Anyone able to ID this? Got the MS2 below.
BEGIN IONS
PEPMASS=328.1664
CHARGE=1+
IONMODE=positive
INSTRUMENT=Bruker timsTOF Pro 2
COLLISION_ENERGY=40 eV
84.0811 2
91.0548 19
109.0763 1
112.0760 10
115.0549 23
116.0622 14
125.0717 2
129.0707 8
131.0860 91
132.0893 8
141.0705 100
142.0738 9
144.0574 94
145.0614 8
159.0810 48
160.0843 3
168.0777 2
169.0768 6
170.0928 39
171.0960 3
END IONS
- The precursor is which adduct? [M+H]+
- Provide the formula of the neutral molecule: C18H21N3O3
- Structure, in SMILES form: Cc1cccc(C2CC2C(=O)N2CCC(c3n[nH]c(=O)o3)CC2)c1
- Common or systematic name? rac-5-{1-[(1R,2R)-2-(3-methylphenyl)cyclopropanecarbonyl]piperidin-4-yl}-2,3-dihydro-1,3,4-oxadiazol-2-one
